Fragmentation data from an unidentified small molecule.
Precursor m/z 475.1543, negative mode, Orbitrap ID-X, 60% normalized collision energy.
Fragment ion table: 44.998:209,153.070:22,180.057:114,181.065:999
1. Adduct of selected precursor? [M+HCOO]-
2. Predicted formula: C22H26N2O5S
3. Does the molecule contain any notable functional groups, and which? amide, methoxy, sulfonamide, benzene ring, piperidine
4. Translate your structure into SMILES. COC1(CNC(=O)C2c3ccccc3Oc3ccccc32)CCN(S(C)(=O)=O)CC1
